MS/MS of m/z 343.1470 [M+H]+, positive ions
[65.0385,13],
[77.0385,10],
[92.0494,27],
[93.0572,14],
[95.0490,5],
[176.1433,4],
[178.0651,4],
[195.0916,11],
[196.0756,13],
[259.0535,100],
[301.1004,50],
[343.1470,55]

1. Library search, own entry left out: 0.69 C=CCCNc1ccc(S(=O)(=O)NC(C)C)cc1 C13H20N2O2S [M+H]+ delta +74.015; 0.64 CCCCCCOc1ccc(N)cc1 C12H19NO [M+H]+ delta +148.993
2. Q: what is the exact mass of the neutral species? 342.1402
3. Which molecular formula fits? C19H22N2O2S
4. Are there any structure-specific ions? 77.0385 = phenyl
5. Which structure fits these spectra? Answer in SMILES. CC(C)c1cccc(C(C)C)c1NC1=NS(=O)(=O)c2ccccc21
6. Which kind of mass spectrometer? Orbitrap ID-X, MSn scans merged into one pseudo-MS2
7. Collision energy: NCE 20/30/40/60 merged
